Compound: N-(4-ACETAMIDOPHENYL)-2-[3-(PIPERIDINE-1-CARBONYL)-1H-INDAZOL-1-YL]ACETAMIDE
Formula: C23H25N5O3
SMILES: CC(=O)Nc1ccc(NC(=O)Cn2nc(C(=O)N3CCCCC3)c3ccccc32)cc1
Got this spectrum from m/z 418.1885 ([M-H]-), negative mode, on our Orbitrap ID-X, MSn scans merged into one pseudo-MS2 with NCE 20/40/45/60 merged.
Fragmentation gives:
above 30% of base peak	133.0407,175.0511,228.1141
5-30%	41.9984,102.0349,105.0458,116.0269,117.0459,129.0458,147.0562,418.1879
below 5%	52.0191,104.0380
